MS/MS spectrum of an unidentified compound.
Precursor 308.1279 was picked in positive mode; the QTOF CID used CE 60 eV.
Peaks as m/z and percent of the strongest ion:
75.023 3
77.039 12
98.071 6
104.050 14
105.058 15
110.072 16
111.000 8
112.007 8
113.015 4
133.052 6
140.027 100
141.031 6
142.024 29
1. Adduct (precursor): [M+H]+
2. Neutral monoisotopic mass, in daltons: 307.1200
3. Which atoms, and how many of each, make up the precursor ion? C14H19ClN5O+
4. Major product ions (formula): 140.027 C7H7ClN+; 110.072 C5H8N3+; 105.058 C7H7N+; 104.050 C7H6N+; 77.039 C6H5+
5. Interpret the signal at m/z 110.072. C5H8N3+
6. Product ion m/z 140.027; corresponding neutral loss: C7H12N4O
7. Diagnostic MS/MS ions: 77.039 = phenyl
8. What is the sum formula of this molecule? C14H18ClN5O
9. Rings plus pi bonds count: 8
10. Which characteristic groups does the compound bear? amide, tertiary amine, benzene ring, aryl chloride
11. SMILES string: Cc1nnc(CN(C)CC(=O)Nc2ccc(Cl)cc2)n1C
